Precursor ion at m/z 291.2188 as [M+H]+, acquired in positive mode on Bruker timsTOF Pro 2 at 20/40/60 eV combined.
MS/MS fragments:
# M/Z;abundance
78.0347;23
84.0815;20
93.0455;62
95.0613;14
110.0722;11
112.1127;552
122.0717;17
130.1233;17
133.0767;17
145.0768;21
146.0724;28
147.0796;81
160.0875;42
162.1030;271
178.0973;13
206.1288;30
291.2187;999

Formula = C16H26N4O
Name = 4-methyl-2-{3-[2-(piperidin-1-yl)ethoxy]pyrrolidin-1-yl}pyrimidine
Smiles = Cc1ccnc(N2CCC(OCCN3CCCCC3)C2)n1
